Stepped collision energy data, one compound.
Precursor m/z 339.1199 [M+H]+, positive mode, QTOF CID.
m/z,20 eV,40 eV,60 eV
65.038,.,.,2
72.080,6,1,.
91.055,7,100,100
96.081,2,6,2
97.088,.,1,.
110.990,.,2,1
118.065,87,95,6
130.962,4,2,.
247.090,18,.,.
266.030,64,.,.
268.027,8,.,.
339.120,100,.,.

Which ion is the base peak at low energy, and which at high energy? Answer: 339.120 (C16H23N2O2S2+) and 91.055 (C7H7+), respectively.
Q: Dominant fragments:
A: 266.030 C12H12NO2S2+, 118.065 C8H8N+, 91.055 C7H7+
Q: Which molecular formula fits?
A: C16H22N2O2S2
Q: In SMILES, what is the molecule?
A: CCN(CC)Cc1ccc(CNS(=O)(=O)c2cccs2)cc1
